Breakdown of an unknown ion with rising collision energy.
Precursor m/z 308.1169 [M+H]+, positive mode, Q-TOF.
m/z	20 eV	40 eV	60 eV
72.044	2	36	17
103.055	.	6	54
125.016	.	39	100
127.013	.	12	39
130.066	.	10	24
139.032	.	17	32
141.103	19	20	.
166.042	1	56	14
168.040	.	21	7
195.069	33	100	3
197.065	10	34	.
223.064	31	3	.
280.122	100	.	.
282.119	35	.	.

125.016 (C7H6Cl+) becomes the base peak at high energy, while 280.122 (C14H19ClN3O+) holds that role at low energy.
Formula: C15H18ClN3O2
Smiles: C=CCNC(=O)CN1CCNC(=O)C1c1ccccc1Cl
Name: 2-[2-(2-chlorophenyl)-3-oxopiperazin-1-yl]-N-(prop-2-en-1-yl)acetamide
